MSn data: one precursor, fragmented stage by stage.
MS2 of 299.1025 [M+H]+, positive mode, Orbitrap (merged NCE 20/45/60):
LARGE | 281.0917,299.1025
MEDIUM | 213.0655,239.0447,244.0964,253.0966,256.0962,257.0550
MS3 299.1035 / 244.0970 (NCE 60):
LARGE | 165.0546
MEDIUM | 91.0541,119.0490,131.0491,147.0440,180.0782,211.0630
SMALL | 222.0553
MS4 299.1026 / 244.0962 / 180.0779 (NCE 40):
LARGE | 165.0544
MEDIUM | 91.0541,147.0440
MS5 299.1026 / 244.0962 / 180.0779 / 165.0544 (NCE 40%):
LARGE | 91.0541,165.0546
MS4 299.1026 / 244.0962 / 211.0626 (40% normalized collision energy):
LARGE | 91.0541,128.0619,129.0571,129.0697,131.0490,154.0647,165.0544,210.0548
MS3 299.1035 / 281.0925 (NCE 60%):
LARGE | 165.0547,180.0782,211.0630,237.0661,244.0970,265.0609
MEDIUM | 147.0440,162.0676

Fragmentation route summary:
C16H15N2O4+, minus C2HNO gives C14H14NO3+, minus CH5O gives C13H9NO2+
C16H15N2O4+, minus H2O gives C16H13N2O3+
Which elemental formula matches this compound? C16H14N2O4
Likely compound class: 1-benzopyrans
SMILES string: CC(C)c1ccc2oc3nc(N)c(C(=O)O)cc3c(=O)c2c1
What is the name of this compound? amlexanox
